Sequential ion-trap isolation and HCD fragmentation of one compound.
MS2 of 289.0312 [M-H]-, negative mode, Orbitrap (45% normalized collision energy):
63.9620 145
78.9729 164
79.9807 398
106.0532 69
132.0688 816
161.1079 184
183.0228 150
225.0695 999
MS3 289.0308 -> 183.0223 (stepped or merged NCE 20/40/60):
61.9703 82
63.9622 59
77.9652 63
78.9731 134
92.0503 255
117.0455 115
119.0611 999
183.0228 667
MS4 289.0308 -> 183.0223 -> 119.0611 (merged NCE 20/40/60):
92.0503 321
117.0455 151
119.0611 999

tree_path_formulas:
C10H13N2O4S2- -(C3H6O2S)-> C7H7N2O2S-
Formula: C10H14N2O4S2
Class: Benzenoids > Benzene and substituted derivatives > Sulfanilides
Smiles: NS(=O)(=O)c1ccc(N2CCCCS2(=O)=O)cc1
Name: sultiame
